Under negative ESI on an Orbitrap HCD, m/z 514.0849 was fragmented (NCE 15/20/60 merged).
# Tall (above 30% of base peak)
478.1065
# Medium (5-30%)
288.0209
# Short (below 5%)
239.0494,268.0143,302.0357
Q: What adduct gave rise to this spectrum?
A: [M+Cl]-
Q: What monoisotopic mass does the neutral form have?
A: 479.1160
Q: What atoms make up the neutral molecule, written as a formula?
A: C24H19ClFN5O3
Q: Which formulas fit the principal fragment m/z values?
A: 478.1065 C24H18ClFN5O3-
Q: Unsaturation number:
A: 17
Q: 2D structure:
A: N#Cc1ccc(Cn2nc(-c3cc(Cl)c(NCC(O)CO)nc3F)c3ccccc3c2=O)cc1
Q: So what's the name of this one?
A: HBV-IN-4
